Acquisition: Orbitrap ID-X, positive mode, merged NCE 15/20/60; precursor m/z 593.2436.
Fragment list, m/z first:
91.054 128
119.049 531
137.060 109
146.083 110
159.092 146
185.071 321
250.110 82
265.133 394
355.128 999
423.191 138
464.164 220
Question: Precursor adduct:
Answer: [M+NH4]+
Question: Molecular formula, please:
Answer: C31H33N3O6S
Question: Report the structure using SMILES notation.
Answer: COc1cc(C(=O)NS(=O)(=O)c2ccccc2C)ccc1Cc1cn(C)c2ccc(NC(=O)OC3CCCC3)cc12
Question: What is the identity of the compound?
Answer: zafirlukast
